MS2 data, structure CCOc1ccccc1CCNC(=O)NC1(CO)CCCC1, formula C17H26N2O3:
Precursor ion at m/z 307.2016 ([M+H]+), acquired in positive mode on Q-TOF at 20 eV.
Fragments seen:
M/Z	Abund	annotation
81.070	7	C6H9+
98.097	2	C6H12N+
116.108	100	C6H14NO+
121.065	7	C8H9O+
149.096	44	C10H13O+
166.123	46	C10H16NO+
192.102	10	C11H14NO2+
209.129	4	C11H17N2O2+
307.202	12	C17H27N2O3+
Collision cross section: 170.3
